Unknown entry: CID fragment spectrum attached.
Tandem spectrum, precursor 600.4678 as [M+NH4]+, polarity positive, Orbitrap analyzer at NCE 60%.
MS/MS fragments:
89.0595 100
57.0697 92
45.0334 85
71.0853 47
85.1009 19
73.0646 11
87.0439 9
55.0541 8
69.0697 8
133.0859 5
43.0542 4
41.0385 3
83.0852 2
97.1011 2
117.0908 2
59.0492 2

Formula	C30H62O10
Groups	alcohol; long alkyl chain
Smiles	CCCCCCCCCCCCOCCOCCOCCOCCOCCOCCOCCOCCOCCO
Name	Polidocanol
